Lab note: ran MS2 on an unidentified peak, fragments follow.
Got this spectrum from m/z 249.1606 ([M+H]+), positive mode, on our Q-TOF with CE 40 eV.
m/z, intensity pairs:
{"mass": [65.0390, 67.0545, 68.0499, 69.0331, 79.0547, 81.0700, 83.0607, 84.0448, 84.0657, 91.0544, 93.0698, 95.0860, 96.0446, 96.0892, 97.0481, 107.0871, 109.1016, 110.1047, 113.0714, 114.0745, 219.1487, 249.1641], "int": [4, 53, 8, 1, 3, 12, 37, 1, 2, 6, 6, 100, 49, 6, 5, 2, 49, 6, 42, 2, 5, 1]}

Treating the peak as [M+H]+ leaves a neutral of 249.1606 - 1.0073 = 248.1533 Da.
Against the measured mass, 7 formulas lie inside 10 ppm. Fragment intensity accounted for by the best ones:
C7H20N8S +0.6 ppm, 79%
C11H21FN2O3 -1.2 ppm, 78%
C14H20N2O2 +3.4 ppm, 95%
C9H21ClN6 +6.9 ppm, 76%
C7H17FN8O +9.6 ppm, 81%
Discriminating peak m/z 109.1016: C14H20N2O2 explains as C8H13+; C7H17FN8O has no candidate.
Looks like C14H20N2O2 is the answer: fragments fit, +3.4 ppm, RDBE 6.
Fragment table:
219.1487 C13H19N2O+, loss of formaldehyde (CH2O)
113.0714 C5H9N2O+, loss of C9H12O
109.1016 C8H13+, loss of C6H8N2O2
95.0860 C7H11+, loss of C7H10N2O2
93.0698 C7H9+, loss of C7H12N2O2
83.0607 C4H7N2+, loss of C10H14O2
81.0700 C6H9+, loss of C8H12N2O2
67.0545 C5H7+, loss of C9H14N2O2
65.0390 C5H5+, loss of C9H16N2O2
Confirmed: C1CC(c2noc(CC3CC4CCC3C4)n2)CO1 (C14H20N2O2).
